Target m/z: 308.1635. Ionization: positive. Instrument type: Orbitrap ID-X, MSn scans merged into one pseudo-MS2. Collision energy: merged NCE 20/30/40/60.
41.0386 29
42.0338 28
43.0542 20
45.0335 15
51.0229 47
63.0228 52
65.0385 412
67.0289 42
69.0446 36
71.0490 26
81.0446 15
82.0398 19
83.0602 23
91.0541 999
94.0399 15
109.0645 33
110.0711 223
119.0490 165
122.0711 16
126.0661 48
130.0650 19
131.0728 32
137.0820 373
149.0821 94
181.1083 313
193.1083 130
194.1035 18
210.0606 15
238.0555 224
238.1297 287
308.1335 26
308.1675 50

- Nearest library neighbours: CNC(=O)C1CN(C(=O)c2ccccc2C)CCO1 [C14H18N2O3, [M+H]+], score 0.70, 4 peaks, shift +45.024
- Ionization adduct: [M+H]+
- Monoisotopic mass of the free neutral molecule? 307.1572
- Which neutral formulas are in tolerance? C12H25N3O4S (-1.2 ppm), C20H21NO2 (-3.3 ppm), C14H26ClNO4 (+3.9 ppm); 13 CHNOPSFCl formulas within 5 ppm
- Neutral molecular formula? C20H21NO2
- Write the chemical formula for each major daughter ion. 149.0821 C9H11NO+; 91.0541 C7H7+; 65.0385 C5H5+
- What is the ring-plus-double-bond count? 11
- Candidate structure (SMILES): CC1=CC(C)(C)Nc2ccc(OC(=O)c3cccc(C)c3)cc21
- Library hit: 2,2,4-trimethyl-1,2-dihydro-6-quinolinyl 3-methylbenzoate
